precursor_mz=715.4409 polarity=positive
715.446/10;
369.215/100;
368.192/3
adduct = [2M+Na]+
formula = C20H30N2O3
rdbe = 7
instrument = Bruker timsTOF Pro 2
collision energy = 20 eV
ccs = 270.7
